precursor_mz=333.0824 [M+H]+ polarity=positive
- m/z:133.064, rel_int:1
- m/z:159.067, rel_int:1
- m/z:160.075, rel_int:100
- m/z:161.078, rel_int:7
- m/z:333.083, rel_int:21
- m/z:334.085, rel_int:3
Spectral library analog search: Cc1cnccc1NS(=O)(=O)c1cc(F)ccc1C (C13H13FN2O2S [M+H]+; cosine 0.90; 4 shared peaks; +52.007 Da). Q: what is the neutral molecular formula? C15H13FN4O2S. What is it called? 5-fluoro-2-methyl-N-[2-(1H-pyrazol-1-yl)pyridin-3-yl]benzene-1-sulfonamide. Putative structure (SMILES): Cc1ccc(F)cc1S(=O)(=O)Nc1cccnc1-n1cccn1. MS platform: Bruker timsTOF Pro 2. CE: 20 eV. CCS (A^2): 164.9.
